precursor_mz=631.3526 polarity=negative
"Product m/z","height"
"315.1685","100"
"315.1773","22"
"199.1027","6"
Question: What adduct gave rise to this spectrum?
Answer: [2M-H]-
Question: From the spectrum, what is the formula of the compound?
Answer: C18H24N2O3
Question: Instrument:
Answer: Bruker timsTOF Pro 2
Question: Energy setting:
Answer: 20/40/60 eV combined
Question: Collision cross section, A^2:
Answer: 243.8
